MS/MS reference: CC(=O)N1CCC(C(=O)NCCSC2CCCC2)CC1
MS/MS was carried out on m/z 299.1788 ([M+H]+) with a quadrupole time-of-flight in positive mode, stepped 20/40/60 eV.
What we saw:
84.0808	425
94.0653	191
112.0760	999
126.0919	153
129.0739	344
138.0916	49
153.1031	61
154.0871	199
155.1183	128
197.1290	590
231.1168	269
299.1791	817
